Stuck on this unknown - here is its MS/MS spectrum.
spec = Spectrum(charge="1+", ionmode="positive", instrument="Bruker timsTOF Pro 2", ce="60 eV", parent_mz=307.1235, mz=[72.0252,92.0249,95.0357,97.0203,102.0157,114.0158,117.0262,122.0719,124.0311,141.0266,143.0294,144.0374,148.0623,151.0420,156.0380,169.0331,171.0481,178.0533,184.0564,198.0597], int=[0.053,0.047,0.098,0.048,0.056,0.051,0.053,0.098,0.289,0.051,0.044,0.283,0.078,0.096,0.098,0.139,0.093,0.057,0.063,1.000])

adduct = [M+H]+
formula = C12H12F2N8
smiles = Cc1nc(C2CN(c3cc(C(F)F)nc4ncnn34)C2)n[nH]1
